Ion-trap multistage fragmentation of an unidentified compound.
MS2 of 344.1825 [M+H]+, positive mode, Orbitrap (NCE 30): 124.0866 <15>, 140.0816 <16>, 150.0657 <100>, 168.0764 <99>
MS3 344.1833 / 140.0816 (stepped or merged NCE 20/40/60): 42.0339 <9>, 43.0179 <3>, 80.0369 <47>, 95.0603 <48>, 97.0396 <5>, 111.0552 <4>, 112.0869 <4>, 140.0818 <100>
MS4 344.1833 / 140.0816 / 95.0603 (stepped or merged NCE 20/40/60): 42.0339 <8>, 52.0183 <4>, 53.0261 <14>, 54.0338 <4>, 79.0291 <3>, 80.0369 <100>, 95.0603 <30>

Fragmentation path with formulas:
C16H22N7O2+, minus C10H12N4O gives C6H10N3O+, minus CH3NO gives C5H7N2+
Anyone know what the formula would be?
C16H21N7O2
Translate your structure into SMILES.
Cc1cc(N2CCC(NC(=O)c3cnc(N(C)C)cn3)C2=O)n(C)n1
